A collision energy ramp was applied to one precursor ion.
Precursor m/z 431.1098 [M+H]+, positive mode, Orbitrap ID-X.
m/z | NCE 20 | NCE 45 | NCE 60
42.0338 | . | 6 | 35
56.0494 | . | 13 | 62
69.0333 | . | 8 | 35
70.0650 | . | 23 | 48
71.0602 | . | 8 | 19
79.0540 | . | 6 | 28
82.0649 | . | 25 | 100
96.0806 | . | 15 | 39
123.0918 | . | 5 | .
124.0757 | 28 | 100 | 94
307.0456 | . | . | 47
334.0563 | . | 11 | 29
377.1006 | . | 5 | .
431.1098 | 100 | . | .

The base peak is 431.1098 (C21H18ClF2N4O2+) when the collision energy is low and 82.0649 (C5H8N+) when it is high.
Q: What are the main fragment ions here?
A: 334.0563 C16H11ClF2N3O+; 124.0757 C7H10NO+; 96.0806 C6H10N+; 82.0649 C5H8N+; 70.0650 C4H8N+; 69.0333 C4H5O+; 56.0494 C3H6N+; 42.0338 C2H4N+
Q: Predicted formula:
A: C21H17ClF2N4O2
Q: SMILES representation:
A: C=CC(=O)N1CCN(c2ncnc3c(F)c(-c4c(O)cccc4F)c(Cl)cc23)CC1
